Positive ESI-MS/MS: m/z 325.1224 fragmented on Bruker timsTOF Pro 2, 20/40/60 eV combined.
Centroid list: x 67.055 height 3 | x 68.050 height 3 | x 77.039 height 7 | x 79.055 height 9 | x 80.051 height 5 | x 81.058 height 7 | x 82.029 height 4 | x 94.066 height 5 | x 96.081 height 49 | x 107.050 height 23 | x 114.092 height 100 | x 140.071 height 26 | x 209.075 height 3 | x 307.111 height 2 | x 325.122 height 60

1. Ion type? [M+H]+
2. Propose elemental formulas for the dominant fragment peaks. 140.071 C7H10NO2+, 114.092 C6H12NO+, 107.050 C7H7O+, 96.081 C6H10N+, 81.058 C5H7N+, 80.051 C5H6N+, 79.055 C6H7+, 77.039 C6H5+
3. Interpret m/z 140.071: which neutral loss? C8H11NO2S
4. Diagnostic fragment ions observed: 77.039 = phenyl
5. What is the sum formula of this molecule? C15H20N2O4S
6. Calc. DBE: 7
7. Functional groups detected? urea, benzene ring, morpholine
8. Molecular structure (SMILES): C(NC(=O)N1CC2CCC(C1)O2)c1ccc(S(C)(=O)=O)cc1
